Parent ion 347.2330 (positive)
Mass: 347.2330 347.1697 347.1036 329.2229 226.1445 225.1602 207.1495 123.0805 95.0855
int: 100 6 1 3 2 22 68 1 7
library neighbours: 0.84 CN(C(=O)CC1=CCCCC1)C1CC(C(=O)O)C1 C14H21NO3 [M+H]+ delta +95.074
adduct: [M+H]+
candidate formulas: C20H30N2O3 (+0.2 ppm), C10H28F2N8O3 (+1.4 ppm), C15H31ClN6O (+2.7 ppm); 10 CHNOPSFCl formulas within 5 ppm
formula: C20H30N2O3
rdbe: 7
smiles: O=C(NC1COCC1NC(=O)C1CCC=CCC1)C1CCC=CCC1
instrument: Orbitrap ID-X
collision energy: NCE 15%
